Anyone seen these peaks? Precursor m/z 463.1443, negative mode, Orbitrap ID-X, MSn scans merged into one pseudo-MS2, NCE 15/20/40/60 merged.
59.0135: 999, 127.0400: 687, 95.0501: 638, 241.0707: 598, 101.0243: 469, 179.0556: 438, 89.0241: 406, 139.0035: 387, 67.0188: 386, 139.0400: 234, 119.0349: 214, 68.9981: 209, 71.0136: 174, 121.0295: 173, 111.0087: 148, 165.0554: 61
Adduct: [M-H]-
Neutral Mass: 464.1530
Formula: C19H28O13
Fragments: 127.0400 C6H7O3-; 95.0501 C6H7O-; 59.0135 C2H3O2-
Class: Lipids and lipid-like molecules > Prenol lipids > Terpene glycosides
Np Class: Terpenoids / Monoterpenoids / Secoiridoid monoterpenoids
Smiles: CC(OC(C)=O)C1C(OC2OC(CO)C(O)C(O)C2O)OC=C(C(=O)OC)C1CC(=O)O
Name: Diderroside
Reported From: Calycophyllum spruceanum
